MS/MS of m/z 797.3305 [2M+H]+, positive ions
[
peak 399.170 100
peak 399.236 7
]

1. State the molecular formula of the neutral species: C20H23ClN6O
2. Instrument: Bruker timsTOF Pro 2
3. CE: 20 eV
4. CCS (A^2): 289.0
